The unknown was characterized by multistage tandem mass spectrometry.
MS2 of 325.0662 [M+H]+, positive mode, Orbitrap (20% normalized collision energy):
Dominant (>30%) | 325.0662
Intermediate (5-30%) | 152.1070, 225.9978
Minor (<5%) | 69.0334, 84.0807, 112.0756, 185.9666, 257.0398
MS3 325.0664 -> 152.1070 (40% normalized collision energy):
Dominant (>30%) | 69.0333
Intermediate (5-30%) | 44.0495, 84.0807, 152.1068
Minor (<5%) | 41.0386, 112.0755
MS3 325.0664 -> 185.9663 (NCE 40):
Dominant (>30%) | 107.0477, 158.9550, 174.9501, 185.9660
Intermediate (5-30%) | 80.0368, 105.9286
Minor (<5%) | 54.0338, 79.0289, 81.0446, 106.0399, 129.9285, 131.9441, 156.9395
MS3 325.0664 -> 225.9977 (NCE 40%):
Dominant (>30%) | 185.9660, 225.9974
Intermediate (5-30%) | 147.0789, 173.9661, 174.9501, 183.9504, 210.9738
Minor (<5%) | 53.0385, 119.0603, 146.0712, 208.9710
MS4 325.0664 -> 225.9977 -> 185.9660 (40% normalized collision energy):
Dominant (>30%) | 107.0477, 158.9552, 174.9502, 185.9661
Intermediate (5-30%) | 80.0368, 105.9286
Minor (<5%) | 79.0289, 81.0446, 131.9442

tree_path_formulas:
C13H18BrN4O+ -(C4H4BrN3)-> C9H14NO+
C13H18BrN4O+ -(C8H13NO)-> C5H5BrN3+
C13H18BrN4O+ -(C5H9NO)-> C8H9BrN3+ -(C3H4)-> C5H5BrN3+
So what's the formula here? C13H17BrN4O. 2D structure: c1nc(N2CC(CN(C)C(=O)C3CC3)C2)ncc1Br.
